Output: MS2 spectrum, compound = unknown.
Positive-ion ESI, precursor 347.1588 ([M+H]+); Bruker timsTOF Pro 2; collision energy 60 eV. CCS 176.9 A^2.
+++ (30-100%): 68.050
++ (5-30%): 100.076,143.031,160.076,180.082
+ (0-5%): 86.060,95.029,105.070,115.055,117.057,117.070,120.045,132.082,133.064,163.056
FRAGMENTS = 180.082 C10H11FNO+; 160.076 C10H10NO+; 143.031 C7H5F2O+; 105.070 C8H9+; 100.076 C5H10NO+; 68.050 C4H6N+
FORMULA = C16H21F3N2O3
RDBE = 6
NAME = (2R,4S)-4-methoxy-N-{1-[2-(trifluoromethyl)phenoxy]propan-2-yl}pyrrolidine-2-carboxamide
SMILES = COC1CNC(C(=O)NC(C)COc2ccccc2C(F)(F)F)C1
